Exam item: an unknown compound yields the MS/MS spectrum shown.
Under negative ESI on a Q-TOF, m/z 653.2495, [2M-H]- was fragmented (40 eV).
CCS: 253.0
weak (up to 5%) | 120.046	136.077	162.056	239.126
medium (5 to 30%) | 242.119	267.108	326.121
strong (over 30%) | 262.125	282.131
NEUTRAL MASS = 327.1282
FORMULA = C16H19F2NO4
RDBE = 7
NAME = 2-[(4,4-difluorocyclohexyl)formamido]-2-(4-methoxyphenyl)acetic acid
SMILES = COc1ccc(C(NC(=O)C2CCC(F)(F)CC2)C(=O)O)cc1
